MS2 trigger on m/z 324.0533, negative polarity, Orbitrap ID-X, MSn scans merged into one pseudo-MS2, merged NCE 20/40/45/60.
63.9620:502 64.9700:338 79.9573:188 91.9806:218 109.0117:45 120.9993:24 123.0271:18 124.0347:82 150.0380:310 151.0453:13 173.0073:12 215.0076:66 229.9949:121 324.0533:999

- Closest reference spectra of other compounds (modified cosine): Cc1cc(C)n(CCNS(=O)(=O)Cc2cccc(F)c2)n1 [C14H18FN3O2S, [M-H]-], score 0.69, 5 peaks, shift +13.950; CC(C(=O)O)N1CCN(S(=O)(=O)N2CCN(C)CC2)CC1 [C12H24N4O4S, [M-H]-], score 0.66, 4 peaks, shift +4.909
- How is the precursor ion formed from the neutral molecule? [M-H]-
- Enter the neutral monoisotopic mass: 325.0606
- Formula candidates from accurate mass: C15H16FNO2S2 (-0.2 ppm), C9H15F4NO5S (-0.4 ppm), C7H18ClF2N5OS2 (-1.1 ppm), C9H16ClN5O4S (-1.8 ppm), C9H13ClF5N3O2 (-3.3 ppm); 41 CHNOPSFCl formulas within 5 ppm
- Which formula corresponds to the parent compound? C15H16FNO2S2
- Main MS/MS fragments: 150.0380 C8H8NS-, 124.0347 C7H8S-, 91.9806 CH2NO2S-, 64.9700 HO2S-, 63.9620 O2S-
- Structure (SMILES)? C1CC1(CNS(=O)(=O)Cc1ccc(F)cc1)c1cccs1
